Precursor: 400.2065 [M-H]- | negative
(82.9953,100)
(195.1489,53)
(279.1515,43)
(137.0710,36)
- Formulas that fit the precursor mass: C22H31N3O2S (+0.2 ppm), C14H27N9O5 (+0.7 ppm), C18H34ClF2NO4 (-1.7 ppm), C11H28FN9O6 (-2.2 ppm); 38 CHNOPSFCl formulas within 5 ppm
- Empirical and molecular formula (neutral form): C22H31N3O2S
- How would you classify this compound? Organoheterocyclic compounds > Piperidines > N-acylpiperidines
- Annotated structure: Cc1cc(C)c(C(=O)N2CCC(CC(=O)NC(c3cccs3)C(C)C)CC2)[nH]1
- What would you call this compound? 2-[1-(3,5-DIMETHYL-1H-PYRROLE-2-CARBONYL)PIPERIDIN-4-YL]-N-[2-METHYL-1-(THIOPHEN-2-YL)PROPYL]ACETAMIDE
- Which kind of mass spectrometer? Orbitrap ID-X
- Energy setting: NCE 45
